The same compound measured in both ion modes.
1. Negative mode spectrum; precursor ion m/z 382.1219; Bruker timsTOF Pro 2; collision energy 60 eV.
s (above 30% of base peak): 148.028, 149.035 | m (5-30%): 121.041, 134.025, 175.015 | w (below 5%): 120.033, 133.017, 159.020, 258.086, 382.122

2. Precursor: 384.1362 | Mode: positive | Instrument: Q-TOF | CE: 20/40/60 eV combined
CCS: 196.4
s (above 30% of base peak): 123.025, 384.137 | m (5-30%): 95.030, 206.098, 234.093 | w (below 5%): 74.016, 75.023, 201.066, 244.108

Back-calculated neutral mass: 383.1292 from 382.1219 as [M-H]-, 383.1289 from 384.1362 as [M+H]+.
Chemical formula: C20H18FN3O4. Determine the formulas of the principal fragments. from the [M+H]+ precursor, 234.093 C13H13FNO2+, 206.098 C12H13FNO+, 123.025 C7H4FO+, 95.030 C6H4F+. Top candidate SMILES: O=C(Nc1ccc2oc(=O)[nH]c2c1)C1CCN(C(=O)c2ccc(F)cc2)CC1.
